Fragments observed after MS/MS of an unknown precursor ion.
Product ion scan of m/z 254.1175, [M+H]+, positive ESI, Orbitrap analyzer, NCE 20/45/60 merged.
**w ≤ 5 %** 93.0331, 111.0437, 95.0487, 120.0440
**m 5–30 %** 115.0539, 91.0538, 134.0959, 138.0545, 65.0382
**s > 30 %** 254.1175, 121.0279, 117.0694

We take [M+H]+, so the intact neutral weighs 254.1175 - 1.0073 = 253.1102 Da.
At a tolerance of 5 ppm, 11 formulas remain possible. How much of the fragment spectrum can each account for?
C16H15NO2 -0.2 ppm, 100%
C6H13F2N7O2 +1.4 ppm, 99%
C9H15N7S -2.9 ppm, 60%
C13H16FNO3 -4.7 ppm, 100%
Tied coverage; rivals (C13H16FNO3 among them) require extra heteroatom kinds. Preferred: C16H15NO2, -0.2 ppm, RDBE 10.
Going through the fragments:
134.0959 C9H12N+, loss of C7H4O2
121.0279 C7H5O2+, loss of C9H11N
117.0694 C9H9+, loss of C7H7NO2
115.0539 C9H7+, loss of C7H9NO2
91.0538 C7H7+, loss of C9H9NO2; benzyl/tropylium
Which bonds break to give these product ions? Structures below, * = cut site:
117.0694 *CC(*)Cc1ccccc1
115.0539 *CC(*)Cc1ccccc1
91.0538 *Cc1ccccc1
Everything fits Oc1ccccc1C1=NC(Cc2ccccc2)CO1, a C16H15NO2 molecule.
